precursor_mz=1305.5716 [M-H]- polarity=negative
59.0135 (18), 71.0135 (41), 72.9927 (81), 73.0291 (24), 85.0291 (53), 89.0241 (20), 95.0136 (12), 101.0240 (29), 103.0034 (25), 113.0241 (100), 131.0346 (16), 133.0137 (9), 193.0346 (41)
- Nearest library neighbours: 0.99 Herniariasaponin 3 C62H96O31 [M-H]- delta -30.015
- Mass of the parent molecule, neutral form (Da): 1306.5830
- Based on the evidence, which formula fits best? C61H94O30
- Main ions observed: 193.0346 C6H9O7-, 113.0241 C5H5O3-, 85.0291 C4H5O2-, 72.9927 C2HO3-, 71.0135 C3H3O2-
- DBE: 15
- Any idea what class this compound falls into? Prenol lipids / Terpene glycosides
- Structural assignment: CC(=O)OC1C(C)OC(OC(=O)C23CCC(C)(C)CC2C2=CCC4C5(C)CC(O)C(OC6OC(C(=O)O)C(O)C(O)C6O)C(C)(C(=O)O)C5CCC4(C)C2(C)CC3)C(OC2OC(C)C(O)C(OC3OC(CO)C(O)C(O)C3O)C2O)C1OC1OCC(O)(CO)C1O
- Exam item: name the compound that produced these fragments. Herniariasaponin 7
- Which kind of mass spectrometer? Orbitrap ID-X
- Energy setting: NCE 45
